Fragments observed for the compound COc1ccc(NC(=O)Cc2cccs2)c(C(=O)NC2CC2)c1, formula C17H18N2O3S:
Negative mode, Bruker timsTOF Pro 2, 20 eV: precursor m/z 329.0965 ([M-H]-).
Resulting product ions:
mz,I,assignment
122.991,58,C6H3OS-
161.036,27,C8H5N2O2-
190.075,124,C10H10N2O2-
205.098,1000,C11H13N2O2-
216.054,28,C11H8N2O3-
231.078,62,C12H11N2O3-
329.096,261,C17H17N2O3S-
